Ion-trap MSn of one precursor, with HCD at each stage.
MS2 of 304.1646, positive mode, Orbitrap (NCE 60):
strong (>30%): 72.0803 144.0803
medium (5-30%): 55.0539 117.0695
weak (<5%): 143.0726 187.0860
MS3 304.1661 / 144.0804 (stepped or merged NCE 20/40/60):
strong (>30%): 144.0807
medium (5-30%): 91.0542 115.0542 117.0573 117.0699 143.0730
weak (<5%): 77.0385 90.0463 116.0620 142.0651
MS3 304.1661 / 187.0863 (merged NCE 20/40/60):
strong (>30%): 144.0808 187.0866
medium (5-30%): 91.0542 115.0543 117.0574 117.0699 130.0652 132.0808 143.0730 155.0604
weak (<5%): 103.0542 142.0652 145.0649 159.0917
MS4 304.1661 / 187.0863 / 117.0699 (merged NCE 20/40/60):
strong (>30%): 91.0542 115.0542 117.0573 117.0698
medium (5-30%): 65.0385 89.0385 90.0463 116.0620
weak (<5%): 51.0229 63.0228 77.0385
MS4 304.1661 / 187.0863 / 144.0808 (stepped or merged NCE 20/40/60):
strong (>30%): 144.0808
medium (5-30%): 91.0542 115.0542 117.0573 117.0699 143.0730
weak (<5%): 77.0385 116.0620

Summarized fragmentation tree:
C16H22N3O3+, minus C6H12N2O3 gives C10H10N+
C16H22N3O3+, minus C5H11NO2 gives C11H11N2O+, minus CHNO gives C10H10N+
Adduct: [M+H]+
Formula: C16H21N3O3
Class: Carboxylic acids and derivatives
Smiles: C(CNC(=O)NC(C(=O)O)C(C)C)c1c[nH]c2ccccc12
